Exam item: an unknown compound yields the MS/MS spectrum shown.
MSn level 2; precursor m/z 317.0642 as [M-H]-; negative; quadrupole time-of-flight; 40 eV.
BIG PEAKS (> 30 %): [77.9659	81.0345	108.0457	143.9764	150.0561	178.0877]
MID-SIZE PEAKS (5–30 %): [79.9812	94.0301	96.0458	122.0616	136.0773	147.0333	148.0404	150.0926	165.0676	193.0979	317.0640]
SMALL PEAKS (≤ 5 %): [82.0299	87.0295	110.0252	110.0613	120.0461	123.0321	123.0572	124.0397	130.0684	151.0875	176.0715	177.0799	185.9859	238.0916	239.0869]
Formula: C12H18N2O4S2
Smiles: CCC1CN(C(=O)c2cc(S(N)(=O)=O)oc2C)CCS1
